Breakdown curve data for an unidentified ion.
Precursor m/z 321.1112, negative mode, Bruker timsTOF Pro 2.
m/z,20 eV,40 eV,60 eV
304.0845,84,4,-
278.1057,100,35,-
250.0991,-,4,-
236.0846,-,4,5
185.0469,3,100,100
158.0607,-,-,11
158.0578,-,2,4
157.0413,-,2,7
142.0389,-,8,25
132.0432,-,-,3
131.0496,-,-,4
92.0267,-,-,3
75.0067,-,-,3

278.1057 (C15H12N5O-) rules the low-energy spectrum, and 185.0469 (C9H5N4O-) rules the high-energy one.
ADDUCT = [M-H]-
FRAGMENTS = 304.0845 C16H10N5O2-, 278.1057 C15H12N5O-, 185.0469 C9H5N4O-
FORMULA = C16H14N6O2
SMILES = NC(=O)Nc1cccc(C(=O)Nc2cccc(-c3nnc[nH]3)c2)c1
